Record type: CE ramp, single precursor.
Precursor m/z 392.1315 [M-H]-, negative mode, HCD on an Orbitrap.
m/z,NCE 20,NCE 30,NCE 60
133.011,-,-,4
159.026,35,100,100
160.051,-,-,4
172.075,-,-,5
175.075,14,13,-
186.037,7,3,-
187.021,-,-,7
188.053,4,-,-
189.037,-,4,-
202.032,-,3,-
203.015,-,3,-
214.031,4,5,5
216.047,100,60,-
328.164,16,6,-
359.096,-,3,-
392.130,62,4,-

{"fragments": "175.075 C11H11O2-; 159.026 C10H7S-", "formula": "C23H23NO3S", "smiles": "COc1ccc2c(c1)CCCC2(O)CNC(=O)c1ccc(-c2ccsc2)cc1"}
